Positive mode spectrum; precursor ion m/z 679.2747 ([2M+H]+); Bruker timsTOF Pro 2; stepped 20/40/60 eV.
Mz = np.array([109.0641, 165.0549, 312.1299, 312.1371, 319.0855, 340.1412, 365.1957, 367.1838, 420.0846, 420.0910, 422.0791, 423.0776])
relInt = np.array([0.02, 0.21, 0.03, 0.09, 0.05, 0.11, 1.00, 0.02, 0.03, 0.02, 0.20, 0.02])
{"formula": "C17H17N5O3", "fragments": "340.1412 C17H18N5O3+, 165.0549 C9H9O3+", "smiles": "COc1ccc(OC)c(C(=O)Nc2ccc(C)c(-n3cnnn3)c2)c1"}
